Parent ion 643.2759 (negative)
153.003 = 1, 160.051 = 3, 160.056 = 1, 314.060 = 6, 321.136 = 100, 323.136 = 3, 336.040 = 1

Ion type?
[2M-H]-
Molecular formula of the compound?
C18H18N4O2
Common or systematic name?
N-{2-[5-(furan-2-yl)-4H-1,2,4-triazol-3-yl]ethyl}-2-phenylcyclopropane-1-carboxamide
Structural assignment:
O=C(NCCc1nnc(-c2ccco2)[nH]1)C1CC1c1ccccc1
Instrument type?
Bruker timsTOF Pro 2
Collision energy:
40 eV
Collision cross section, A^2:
245.4
